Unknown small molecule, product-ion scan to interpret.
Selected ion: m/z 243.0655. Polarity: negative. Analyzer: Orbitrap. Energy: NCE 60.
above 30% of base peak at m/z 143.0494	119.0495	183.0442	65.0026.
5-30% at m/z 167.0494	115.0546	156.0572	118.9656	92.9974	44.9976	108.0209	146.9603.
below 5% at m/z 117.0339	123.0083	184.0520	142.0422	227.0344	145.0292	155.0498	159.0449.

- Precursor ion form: [M-H]-
- Mass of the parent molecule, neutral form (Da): 244.0736
- m/z 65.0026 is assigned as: C4HO-
- Neutral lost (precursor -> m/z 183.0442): C2H4O2
- Molecular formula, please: C14H12O4
- Class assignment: Phenylpropanoids and polyketides > Kavalactones
- State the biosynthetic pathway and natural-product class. Shikimates and Phenylpropanoids > Styrylpyrones
- Can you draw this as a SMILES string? COc1cc(C=Cc2ccc(O)cc2)oc(=O)c1
- Substance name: 6-[2-(4-Hydroxyphenyl)ethenyl]-4-methoxypyran-2-one
- Note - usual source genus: Alpinia
